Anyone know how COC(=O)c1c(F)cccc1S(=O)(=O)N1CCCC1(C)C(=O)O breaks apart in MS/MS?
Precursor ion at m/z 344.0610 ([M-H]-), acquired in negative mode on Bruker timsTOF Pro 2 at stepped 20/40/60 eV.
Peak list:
strong (>30%): 95.0303 133.0295 216.9978
medium (5-30%): 105.0344 125.0407 169.0300 199.9824 344.0619
CCS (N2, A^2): 172.1
